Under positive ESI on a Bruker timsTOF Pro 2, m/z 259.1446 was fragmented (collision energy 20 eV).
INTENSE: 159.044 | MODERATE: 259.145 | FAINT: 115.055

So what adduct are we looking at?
[M+H]+
From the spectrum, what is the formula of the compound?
C15H18N2O2
Interpreted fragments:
159.044 C10H7O2+
SMILES:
CN1CCN(C(=O)C2=Cc3ccccc3OC2)CC1
